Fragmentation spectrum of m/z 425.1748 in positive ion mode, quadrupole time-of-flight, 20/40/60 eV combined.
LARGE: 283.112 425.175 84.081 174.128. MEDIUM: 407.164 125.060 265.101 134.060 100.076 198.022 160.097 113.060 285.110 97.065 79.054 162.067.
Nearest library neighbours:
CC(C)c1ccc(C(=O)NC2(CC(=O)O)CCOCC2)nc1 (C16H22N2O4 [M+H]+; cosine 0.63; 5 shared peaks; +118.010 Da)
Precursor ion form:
[M+H]+
Neutral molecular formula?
C20H28N2O6S
Write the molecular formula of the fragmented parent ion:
C20H29N2O6S+
Give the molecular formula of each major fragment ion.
283.112 C13H19N2O3S+; 174.128 C12H16N+; 84.081 C5H10N+
Suggested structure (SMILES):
O=C(O)CC1(NC(=O)Cc2ccc(S(=O)(=O)N3CCCCC3)cc2)CCOCC1
